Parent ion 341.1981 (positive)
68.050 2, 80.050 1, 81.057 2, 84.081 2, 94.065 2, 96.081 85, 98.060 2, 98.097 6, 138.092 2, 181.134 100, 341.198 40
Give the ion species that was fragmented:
[M+H]+
So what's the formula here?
C19H24N4O2
Can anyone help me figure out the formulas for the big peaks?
181.134 C10H17N2O+, 98.097 C6H12N+, 96.081 C6H10N+
Structure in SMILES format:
O=C1CCCN1C1CCCN(CCc2nc(-c3ccccc3)no2)C1
Which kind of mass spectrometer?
Bruker timsTOF Pro 2
CE:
stepped 20/40/60 eV
Collision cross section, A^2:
178.9
